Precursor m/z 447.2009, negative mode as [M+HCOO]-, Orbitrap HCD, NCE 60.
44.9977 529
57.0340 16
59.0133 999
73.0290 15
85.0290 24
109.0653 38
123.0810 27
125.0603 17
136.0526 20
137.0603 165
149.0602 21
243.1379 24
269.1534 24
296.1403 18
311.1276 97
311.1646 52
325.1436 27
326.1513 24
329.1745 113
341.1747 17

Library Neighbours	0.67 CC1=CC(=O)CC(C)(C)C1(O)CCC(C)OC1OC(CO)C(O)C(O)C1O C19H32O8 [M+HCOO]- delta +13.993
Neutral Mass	402.2042
Formula	C23H30O6
Fragments	329.1745 C20H25O4-; 311.1646 C20H23O3-; 311.1276 C19H19O4-; 137.0603 C8H9O2-; 109.0653 C7H9O-; 59.0133 C2H3O2-; 44.9977 CHO2-
Rdbe	9
